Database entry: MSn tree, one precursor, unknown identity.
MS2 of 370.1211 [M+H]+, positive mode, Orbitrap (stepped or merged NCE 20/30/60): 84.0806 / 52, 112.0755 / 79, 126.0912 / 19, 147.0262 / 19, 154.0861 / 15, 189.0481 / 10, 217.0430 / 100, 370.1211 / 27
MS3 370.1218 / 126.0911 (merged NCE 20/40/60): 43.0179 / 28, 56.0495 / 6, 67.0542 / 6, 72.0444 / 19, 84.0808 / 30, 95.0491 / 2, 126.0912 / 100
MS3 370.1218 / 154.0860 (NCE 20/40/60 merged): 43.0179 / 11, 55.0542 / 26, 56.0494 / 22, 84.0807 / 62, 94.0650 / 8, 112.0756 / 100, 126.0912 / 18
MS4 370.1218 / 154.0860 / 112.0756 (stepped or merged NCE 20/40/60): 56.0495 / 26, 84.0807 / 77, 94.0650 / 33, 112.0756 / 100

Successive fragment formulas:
C19H20N3O3S+, minus C12H8N2O2S gives C7H12NO+
C19H20N3O3S+, minus C11H8N2OS gives C8H12NO2+, minus C2H2O gives C6H10NO+
Write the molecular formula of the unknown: C19H19N3O3S. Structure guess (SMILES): c1sc(NC(=O)C2CCN(C(C)=O)CC2)nc1-c1cc2ccccc2o1.
